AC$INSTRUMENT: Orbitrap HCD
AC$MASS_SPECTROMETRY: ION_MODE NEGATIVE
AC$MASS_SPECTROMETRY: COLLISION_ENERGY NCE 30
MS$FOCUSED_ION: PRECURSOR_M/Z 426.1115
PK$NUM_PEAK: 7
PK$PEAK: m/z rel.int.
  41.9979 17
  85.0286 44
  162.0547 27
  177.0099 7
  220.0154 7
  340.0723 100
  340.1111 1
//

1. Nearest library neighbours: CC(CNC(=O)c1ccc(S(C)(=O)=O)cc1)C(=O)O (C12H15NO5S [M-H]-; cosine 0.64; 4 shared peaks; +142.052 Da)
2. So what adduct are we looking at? [M-H]-
3. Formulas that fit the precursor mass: C23H22ClNO5 (+0.3 ppm), C14H18FN9O4S (+0.3 ppm), C10H22F4N7O3PS (+2.2 ppm), C17H22F5N3S2 (+2.9 ppm), C16H19ClFN7O4 (+3.9 ppm); 113 CHNOPSFCl formulas within 5 ppm
4. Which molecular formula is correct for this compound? C23H22ClNO5
5. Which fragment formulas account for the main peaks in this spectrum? 41.9979 CNO-
6. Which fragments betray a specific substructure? 41.9979 = cyanate
7. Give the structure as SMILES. CC(C)(Oc1ccc(CCNC(=O)c2ccc(-c3ccc(Cl)cc3)o2)cc1)C(=O)O
